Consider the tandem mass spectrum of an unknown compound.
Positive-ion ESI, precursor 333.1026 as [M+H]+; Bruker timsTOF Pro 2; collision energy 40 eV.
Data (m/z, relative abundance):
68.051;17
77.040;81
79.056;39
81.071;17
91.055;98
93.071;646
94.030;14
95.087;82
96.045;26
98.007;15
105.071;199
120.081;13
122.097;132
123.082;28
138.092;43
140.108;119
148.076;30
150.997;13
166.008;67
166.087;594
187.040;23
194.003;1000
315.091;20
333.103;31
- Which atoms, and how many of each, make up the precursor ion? C15H17N4O3S+
- Product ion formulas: 194.003 C7H4N3O2S+, 166.087 C9H12NO2+, 140.108 C8H14NO+, 122.097 C8H12N+, 105.071 C8H9+, 95.087 C7H11+, 93.071 C7H9+, 91.055 C7H7+
- what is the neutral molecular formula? C15H16N4O3S
- Calc. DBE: 10
- What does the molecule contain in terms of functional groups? alcohol; urea; pyrrolidine; furan
- Annotation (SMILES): O=C(Nc1nnc(-c2ccco2)s1)N1CC2CC3CC2C1C3O
- What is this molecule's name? N-[5-(furan-2-yl)-1,3,4-thiadiazol-2-yl]-2-hydroxy-4-azatricyclo[4.2.1.0,3,7]nonane-4-carboxamide
